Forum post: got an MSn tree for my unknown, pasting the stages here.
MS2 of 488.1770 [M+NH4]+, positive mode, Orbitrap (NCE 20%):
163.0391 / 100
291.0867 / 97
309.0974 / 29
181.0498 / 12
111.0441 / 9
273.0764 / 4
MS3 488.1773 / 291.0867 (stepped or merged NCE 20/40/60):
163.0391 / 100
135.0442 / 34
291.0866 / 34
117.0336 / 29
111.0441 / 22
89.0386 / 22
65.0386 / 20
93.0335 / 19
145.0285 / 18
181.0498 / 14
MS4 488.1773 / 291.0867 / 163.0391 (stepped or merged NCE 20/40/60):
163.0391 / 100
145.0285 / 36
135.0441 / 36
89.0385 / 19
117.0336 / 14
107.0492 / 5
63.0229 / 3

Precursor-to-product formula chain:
C21H30NO12+, minus C6H15NO6 gives C15H15O6+, minus C6H8O3 gives C9H7O3+
formula: C21H26O12
class: Hydroxycinnamic acids and derivatives
smiles: O=C(C=Cc1ccc(O)c(O)c1)OC1C(O)C=CC(OC2OC(CO)C(O)C(O)C2O)C1O
